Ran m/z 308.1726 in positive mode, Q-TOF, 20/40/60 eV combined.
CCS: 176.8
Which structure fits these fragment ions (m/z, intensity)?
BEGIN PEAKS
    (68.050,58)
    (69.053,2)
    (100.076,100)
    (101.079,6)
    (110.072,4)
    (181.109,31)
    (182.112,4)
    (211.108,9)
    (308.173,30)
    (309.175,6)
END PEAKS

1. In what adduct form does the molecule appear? [M+H]+
2. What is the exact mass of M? 307.1644
3. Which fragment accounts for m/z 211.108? C10H15N2O3+
4. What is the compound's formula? C14H21N5O3
5. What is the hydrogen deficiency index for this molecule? 7
6. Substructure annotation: amide, lactam, methoxy, secondary amine, piperazine, pyrrolidine, pyrazole
7. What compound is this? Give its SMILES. COC1CNC(C(=O)N2CCN(c3cnn(C)c3)C(=O)C2)C1
8. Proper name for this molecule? 4-[(2S,4S)-4-methoxypyrrolidine-2-carbonyl]-1-(1-methyl-1H-pyrazol-4-yl)piperazin-2-one
